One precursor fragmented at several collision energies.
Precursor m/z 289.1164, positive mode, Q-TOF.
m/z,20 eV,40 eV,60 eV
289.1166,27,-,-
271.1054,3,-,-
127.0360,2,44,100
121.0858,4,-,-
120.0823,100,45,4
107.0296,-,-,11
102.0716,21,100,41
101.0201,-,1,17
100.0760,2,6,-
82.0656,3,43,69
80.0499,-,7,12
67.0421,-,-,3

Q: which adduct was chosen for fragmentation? [M+H]+
What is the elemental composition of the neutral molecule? C13H15F3N2O2
Structure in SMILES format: C1(F)CC(CO)N(C(=O)NCc2ccc(F)c(F)c2)C1
